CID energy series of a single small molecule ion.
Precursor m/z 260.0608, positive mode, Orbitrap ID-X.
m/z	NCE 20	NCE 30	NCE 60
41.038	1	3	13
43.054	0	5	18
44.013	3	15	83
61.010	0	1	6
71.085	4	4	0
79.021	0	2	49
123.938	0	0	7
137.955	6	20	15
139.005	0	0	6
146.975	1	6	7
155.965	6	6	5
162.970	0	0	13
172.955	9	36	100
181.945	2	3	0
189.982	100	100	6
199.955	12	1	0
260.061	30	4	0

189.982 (C7H6Cl2NO+) is most intense at low collision energy but is overtaken by 172.955 (C7H3Cl2O+) at high collision energy.
ADDUCT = [M+H]+
FRAGMENTS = 189.982 C7H6Cl2NO+; 172.955 C7H3Cl2O+; 44.013 CH2NO+; 43.054 C3H7+; 41.038 C3H5+
FORMULA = C12H15Cl2NO
CLASS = Benzoic acids and derivatives
SMILES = CCCC(C)NC(=O)c1ccc(Cl)c(Cl)c1
